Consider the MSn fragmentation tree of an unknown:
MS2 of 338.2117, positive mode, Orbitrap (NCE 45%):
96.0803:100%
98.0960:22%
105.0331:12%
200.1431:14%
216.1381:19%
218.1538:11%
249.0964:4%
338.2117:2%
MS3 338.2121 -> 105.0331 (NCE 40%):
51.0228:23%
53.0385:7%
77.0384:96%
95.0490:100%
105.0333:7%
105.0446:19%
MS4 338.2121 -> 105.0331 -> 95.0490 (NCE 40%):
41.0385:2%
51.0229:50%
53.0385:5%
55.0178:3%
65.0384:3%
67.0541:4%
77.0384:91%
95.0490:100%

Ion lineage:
C22H28NO2+ -(C15H23NO)-> C7H5O+
adduct: [M+H]+
formula: C22H27NO2
np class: Alkaloids / Lysine alkaloids
smiles: CN1C(CC(=O)c2ccccc2)CCCC1CC(O)c1ccccc1
name: lobeline
